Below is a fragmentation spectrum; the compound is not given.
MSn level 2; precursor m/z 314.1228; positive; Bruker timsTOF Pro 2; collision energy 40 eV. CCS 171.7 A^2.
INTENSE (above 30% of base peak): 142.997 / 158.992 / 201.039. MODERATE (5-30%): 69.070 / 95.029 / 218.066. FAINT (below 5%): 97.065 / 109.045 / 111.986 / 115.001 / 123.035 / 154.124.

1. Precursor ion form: [M+H]+
2. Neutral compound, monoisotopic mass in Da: 313.1148
3. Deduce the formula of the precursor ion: C15H21FNO3S+
4. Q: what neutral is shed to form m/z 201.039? C6H11NO
5. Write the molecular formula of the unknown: C15H20FNO3S
6. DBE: 6
7. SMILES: O=C(NCCCS(=O)(=O)c1cccc(F)c1)C1CCCC1
